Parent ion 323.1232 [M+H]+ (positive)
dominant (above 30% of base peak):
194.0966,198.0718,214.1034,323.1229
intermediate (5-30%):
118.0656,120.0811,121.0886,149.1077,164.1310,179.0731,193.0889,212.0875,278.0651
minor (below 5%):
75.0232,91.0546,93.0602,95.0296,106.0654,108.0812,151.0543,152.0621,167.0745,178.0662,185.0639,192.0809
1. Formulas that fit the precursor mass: C16H19FN2O2S (+2.5 ppm), C15H21ClF2O3 (+3.7 ppm), C14H21F2O4P (+4.3 ppm), C14H27O2PS2 (-9.6 ppm); 60 CHNOPSFCl formulas within 10 ppm
2. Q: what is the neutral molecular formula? C16H19FN2O2S
3. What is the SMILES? O=S(=O)(Nc1ccc(C)cc1CN(C)C)c1ccccc1F
4. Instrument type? Bruker timsTOF Pro 2
5. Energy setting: stepped 20/40/60 eV
6. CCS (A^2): 167.5
